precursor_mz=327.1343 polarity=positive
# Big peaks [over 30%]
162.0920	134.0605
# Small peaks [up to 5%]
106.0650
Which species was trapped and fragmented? [M+H]+
Elemental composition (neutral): C18H18N2O4
What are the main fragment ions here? 162.0920 C10H12NO+; 134.0605 C8H8NO+; 106.0650 C7H8N+
What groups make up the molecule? carboxylic acid; amide; benzene ring; pyridine
What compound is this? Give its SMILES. O=C(O)c1cccc(C(=O)NC2CCCOC2c2ccncc2)c1
Which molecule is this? 3-{[(2R,3S)-2-(pyridin-4-yl)oxan-3-yl]carbamoyl}benzoic acid
Instrument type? Bruker timsTOF Pro 2
Which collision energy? 40 eV
CCS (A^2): 179.2
